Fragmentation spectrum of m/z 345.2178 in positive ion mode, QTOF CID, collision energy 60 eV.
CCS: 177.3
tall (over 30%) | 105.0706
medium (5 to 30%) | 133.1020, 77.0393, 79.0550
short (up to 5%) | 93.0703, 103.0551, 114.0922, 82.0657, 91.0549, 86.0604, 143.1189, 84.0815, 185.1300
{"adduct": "[M+H]+", "formula": "C20H28N2O3", "smiles": "CC(=O)N1CCOC2CCN(C(=O)C(C)(C)c3ccccc3C)CC21"}
